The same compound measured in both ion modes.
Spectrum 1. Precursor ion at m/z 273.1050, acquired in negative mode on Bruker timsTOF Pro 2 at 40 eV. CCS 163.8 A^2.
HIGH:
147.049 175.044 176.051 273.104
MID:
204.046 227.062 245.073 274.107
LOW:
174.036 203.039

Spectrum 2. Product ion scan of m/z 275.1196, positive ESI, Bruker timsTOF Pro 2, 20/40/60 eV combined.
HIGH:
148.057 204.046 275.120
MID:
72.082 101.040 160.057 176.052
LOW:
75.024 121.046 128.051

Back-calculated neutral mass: 274.1123 from 273.1050 as [M-H]-; 274.1123 from 275.1196 as [M+H]+.
Formula	C15H15FN2O2
Fragments	from the [M+H]+ precursor, 204.046 C11H7FNO2+, 176.052 C10H7FNO+, 160.057 C10H7FN+, 148.057 C9H7FN+, 72.082 C4H10N+
Smiles	Cc1cc(F)cc2c(=O)c(C(=O)N3CCCC3)c[nH]c12
